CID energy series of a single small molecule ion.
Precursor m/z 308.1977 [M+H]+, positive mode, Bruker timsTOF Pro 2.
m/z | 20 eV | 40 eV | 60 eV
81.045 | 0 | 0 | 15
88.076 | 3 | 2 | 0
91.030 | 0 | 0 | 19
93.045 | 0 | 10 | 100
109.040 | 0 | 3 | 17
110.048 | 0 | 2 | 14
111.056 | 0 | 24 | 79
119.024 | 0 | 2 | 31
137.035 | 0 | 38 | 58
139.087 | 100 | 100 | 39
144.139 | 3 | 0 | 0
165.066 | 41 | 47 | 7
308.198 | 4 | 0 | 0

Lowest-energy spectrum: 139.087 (C7H11N2O+) on top. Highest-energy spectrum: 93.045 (C5H5N2+) on top.
- Which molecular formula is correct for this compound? C16H25N3O3
- Annotation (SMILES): CCn1cccc(NC(=O)NC2CC(C)(C)OC2(C)C)c1=O
